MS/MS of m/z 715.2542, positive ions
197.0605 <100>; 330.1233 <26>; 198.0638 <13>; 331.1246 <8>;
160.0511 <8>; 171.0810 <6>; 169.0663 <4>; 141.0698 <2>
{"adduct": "[2M+H]+", "neutral_mass": "357.1226", "formula": "C20H15N5O2", "smiles": "[nH]1nnnc1-c1cccc(NC(=O)c2cccc(Oc3ccccc3)c2)c1", "instrument": "Bruker timsTOF Pro 2", "collision_energy": "60 eV", "ccs": "261.9"}
